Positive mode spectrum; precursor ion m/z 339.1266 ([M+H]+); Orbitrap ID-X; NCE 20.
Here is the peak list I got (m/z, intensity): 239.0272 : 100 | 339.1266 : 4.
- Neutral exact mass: 338.1201
- What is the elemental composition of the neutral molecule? C18H18N4OS
- Key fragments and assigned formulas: 239.0272 C13H7N2OS+
- Which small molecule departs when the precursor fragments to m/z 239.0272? C5H12N2
- Molecular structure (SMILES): CN1CCN(C(=O)c2cccnc2-c2nc3ccccc3s2)CC1
